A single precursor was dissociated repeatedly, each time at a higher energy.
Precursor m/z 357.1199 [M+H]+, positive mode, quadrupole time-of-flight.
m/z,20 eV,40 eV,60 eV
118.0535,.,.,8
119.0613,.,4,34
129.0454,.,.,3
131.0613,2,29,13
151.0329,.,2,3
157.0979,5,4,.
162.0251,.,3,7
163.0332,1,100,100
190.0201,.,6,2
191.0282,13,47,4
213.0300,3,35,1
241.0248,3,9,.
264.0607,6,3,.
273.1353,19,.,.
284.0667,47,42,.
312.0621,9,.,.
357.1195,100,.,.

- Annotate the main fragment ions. 284.0667 C12H12F2N3OS+, 273.1353 C14H17N4O2+, 213.0300 C9H7F2N2S+
- Molecular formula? C15H18F2N4O2S
- Structural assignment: CCNC(=O)C(C)NC(=O)Cn1c(SC(F)F)nc2ccccc21
